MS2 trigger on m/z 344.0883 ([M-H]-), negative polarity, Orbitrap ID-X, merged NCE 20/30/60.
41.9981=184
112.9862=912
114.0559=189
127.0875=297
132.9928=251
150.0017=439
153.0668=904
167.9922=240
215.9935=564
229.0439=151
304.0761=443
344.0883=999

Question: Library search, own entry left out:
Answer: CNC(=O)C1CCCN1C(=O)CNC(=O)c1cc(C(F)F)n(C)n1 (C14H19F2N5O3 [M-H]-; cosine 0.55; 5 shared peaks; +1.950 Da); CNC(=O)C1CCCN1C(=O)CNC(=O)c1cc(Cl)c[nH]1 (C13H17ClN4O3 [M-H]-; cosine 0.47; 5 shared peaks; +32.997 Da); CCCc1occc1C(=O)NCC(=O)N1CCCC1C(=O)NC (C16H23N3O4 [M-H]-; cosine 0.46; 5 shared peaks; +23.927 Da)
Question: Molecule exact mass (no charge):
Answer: 345.0959
Question: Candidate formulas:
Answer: C12H19F4N3S2 (-0.2 ppm), C14H17F2N3O3S (-0.8 ppm), C17H13F6N (+1.0 ppm), C15H21FNO3PS (-2.3 ppm), C9H21ClN5O5P (-3.8 ppm); 40 CHNOPSFCl formulas within 5 ppm
Question: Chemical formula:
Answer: C14H17F2N3O3S
Question: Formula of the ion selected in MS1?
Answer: C14H16F2N3O3S-
Question: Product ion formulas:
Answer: 215.9935 C8H4F2NO2S-, 153.0668 C7H9N2O2-, 112.9862 C5H2FS-
Question: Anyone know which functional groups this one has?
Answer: amide, pyrrolidine, thiophene
Question: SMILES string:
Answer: CNC(=O)C1CCCN1C(=O)CNC(=O)c1ccsc1C(F)F
